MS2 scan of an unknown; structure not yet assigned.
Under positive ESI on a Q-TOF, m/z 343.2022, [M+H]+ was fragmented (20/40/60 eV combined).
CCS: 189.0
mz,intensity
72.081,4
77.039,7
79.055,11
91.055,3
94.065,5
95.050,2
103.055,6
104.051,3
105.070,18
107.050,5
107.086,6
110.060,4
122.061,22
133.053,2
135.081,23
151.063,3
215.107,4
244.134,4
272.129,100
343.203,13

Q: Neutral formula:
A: C20H26N2O3
Q: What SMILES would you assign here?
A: CCc1ccc(OCC(=O)NCC(c2ccco2)N2CCCC2)cc1
Q: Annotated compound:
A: 2-(4-ethylphenoxy)-N-[2-(furan-2-yl)-2-(pyrrolidin-1-yl)ethyl]acetamide
